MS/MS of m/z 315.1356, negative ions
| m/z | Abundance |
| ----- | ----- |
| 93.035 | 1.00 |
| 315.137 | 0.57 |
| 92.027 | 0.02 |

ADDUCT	[M-H]-
CANDIDATE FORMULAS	C17H20N2O4 (+1.8 ppm), C15H22F2N2OS (+2.5 ppm), C7H22Cl2N10 (+7.2 ppm), C8H19F3N8S (+7.4 ppm), C14H24N2O4S (-8.9 ppm); 46 CHNOPSFCl formulas within 10 ppm
FORMULA	C17H20N2O4
FRAGMENTS	93.035 C6H5O-
SMILES	Cc1cc(C2CCCN2CCOc2cccc(C(=O)O)c2)on1
INSTRUMENT	Bruker timsTOF Pro 2
COLLISION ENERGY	20/40/60 eV combined
CCS	176.7
